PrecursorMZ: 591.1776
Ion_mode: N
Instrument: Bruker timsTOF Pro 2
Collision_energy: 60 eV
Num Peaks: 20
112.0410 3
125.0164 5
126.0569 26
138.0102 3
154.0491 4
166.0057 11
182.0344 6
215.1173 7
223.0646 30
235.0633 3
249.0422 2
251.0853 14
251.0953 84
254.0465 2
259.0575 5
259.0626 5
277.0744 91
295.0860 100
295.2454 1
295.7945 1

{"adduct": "[2M-H]-", "formula": "C14H17ClN2O3", "smiles": "C1CCN(CC(=O)NCc2cccc(Cl)c2)C1C(=O)O"}
